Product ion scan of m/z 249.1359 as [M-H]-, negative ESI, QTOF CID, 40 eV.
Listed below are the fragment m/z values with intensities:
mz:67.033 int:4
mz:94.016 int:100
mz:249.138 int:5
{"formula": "C12H18N4O2", "smiles": "C1(CC(C)C)C(=O)NCCN1C(=O)c1cn[nH]c1"}
